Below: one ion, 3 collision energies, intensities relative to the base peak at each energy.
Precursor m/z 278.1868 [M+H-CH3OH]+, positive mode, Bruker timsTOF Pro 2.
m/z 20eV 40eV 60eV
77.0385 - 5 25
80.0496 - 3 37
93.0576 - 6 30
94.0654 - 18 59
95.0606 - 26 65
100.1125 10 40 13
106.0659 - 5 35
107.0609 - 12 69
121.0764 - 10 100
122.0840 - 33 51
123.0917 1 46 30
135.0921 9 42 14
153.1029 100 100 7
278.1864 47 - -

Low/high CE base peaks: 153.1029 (C8H13N2O+) / 121.0764 (C7H9N2+).
Fragments: 153.1029 C8H13N2O+, 135.0921 C8H11N2+, 123.0917 C7H11N2+, 122.0840 C7H10N2+, 121.0764 C7H9N2+, 107.0609 C6H7N2+, 106.0659 C7H8N+, 100.1125 C6H14N+
Formula: C16H27N3O3
Smiles: CCC(CC)(CNC(=O)C1CCOC1c1ccnn1C)OC
